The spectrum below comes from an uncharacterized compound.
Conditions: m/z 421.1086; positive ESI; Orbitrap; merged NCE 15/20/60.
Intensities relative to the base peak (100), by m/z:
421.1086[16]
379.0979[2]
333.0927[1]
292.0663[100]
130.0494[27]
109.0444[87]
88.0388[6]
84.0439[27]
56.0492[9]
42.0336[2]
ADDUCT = [M+H]+
FORMULA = C17H17FN6O4S
SMILES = CC(=O)NC(CSc1nc2c(=O)[nH]c(N)nc2n1Cc1ccc(F)cc1)C(=O)O
